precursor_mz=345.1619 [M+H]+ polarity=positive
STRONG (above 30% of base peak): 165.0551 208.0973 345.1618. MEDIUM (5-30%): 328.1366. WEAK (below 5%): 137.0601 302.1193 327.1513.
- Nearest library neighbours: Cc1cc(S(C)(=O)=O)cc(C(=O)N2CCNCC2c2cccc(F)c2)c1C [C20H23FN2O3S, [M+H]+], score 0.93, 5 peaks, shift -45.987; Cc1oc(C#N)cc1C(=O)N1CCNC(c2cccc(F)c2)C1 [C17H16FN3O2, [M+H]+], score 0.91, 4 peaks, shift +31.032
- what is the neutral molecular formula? C19H21FN2O3
- Major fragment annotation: 328.1366 C19H19FNO3+, 208.0973 C11H14NO3+, 165.0551 C9H9O3+
- Any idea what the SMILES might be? COc1cc(OC)cc(C(=O)N2CCNCC2c2cccc(F)c2)c1
- Instrument: Bruker timsTOF Pro 2
- Which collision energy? 20 eV
- Collision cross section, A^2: 183.4
